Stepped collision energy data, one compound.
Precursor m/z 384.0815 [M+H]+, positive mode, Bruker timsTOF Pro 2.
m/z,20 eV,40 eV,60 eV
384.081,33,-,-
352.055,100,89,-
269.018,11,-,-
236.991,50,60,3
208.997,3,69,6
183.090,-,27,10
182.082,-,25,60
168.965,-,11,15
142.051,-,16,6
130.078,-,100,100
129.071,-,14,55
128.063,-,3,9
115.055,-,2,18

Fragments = 352.055 C16H19BrNO3+, 269.018 C12H14BrO2+, 236.991 C11H10BrO+, 208.997 C10H10Br+, 183.090 C9H13NO3+, 182.082 C9H12NO3+, 168.965 C7H6Br+, 142.051 C6H8NO3+
Formula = C17H22BrNO4
Smiles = COCCC(Cc1cccc(Br)c1)C(=O)N1CCC(C(=O)O)C1
